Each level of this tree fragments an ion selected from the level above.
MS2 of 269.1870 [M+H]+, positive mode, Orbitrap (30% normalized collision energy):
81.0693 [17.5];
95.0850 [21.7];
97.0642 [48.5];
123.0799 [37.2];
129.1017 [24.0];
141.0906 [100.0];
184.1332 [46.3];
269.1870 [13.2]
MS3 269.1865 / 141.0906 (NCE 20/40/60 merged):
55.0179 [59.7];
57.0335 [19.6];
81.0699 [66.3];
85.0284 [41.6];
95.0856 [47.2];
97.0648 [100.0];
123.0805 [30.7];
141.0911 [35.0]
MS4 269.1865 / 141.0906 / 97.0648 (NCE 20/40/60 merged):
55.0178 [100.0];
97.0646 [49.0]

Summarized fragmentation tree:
C14H25N2O3+, minus C6H12N2O gives C8H13O2+, minus C2H4O gives C6H9O+
1. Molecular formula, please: C14H24N2O3
2. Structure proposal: C1CCCC(CCC(=O)N2CCNC(=O)C2CC)O1
